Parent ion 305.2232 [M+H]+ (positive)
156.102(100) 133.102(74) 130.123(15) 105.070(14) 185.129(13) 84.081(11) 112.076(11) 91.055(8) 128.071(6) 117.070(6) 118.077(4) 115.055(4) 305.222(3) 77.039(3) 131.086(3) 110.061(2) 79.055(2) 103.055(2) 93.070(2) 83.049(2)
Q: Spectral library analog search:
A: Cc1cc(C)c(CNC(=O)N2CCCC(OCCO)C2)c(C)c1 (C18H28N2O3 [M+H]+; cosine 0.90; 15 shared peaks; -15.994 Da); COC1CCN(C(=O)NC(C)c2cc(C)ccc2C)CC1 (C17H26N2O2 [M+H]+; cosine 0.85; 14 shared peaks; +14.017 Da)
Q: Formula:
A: C18H28N2O2
Q: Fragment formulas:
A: 185.129 C9H17N2O2+; 156.102 C8H14NO2+; 133.102 C10H13+; 130.123 C7H16NO+; 105.070 C8H9+
Q: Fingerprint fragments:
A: 91.055 = benzyl/tropylium
Q: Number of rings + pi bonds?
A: 6
Q: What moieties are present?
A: urea, benzene ring, pyrrolidine
Q: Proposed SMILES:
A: c1(C)cc(C)cc(C)c1CNC(=O)N1CCC(COCC)C1
Q: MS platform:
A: Bruker timsTOF Pro 2
Q: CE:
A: 20/40/60 eV combined
Q: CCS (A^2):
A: 177.2
